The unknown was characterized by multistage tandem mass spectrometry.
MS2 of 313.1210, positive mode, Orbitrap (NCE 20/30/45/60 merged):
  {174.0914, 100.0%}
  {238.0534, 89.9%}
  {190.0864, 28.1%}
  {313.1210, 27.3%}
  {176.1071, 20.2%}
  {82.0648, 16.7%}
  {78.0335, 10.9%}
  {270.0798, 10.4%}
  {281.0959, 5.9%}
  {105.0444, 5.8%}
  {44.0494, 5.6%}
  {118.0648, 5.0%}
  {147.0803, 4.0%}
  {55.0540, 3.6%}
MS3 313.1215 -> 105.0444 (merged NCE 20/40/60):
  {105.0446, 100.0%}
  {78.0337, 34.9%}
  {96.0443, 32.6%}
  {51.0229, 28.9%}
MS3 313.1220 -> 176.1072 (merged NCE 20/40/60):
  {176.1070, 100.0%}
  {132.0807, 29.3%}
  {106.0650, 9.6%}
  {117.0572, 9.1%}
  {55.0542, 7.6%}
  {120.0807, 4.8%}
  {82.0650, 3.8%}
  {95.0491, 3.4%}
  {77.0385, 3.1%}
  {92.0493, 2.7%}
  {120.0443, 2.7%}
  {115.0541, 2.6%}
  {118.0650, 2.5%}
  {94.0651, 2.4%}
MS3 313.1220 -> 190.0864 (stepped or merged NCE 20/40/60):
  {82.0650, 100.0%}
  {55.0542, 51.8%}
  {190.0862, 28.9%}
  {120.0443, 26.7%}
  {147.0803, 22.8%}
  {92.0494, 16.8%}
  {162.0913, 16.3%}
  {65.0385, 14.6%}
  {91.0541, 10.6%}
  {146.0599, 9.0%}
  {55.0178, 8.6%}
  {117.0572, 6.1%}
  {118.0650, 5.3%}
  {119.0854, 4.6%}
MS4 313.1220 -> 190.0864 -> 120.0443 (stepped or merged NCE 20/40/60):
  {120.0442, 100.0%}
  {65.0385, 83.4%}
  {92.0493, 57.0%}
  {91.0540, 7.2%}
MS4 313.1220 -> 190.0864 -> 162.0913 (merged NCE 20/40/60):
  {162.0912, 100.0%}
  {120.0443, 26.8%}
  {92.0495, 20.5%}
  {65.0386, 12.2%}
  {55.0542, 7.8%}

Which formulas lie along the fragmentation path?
C14H21N2O4S+ -(C3H7NO3S)-> C11H14NO+
1. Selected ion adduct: [M+H]+
2. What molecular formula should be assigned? C14H20N2O4S
3. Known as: N-(2-methoxyethyl)-4-(2-oxo-1-piperidinyl)benzenesulfonamide
4. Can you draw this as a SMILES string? COCCNS(=O)(=O)c1ccc(N2CCCCC2=O)cc1
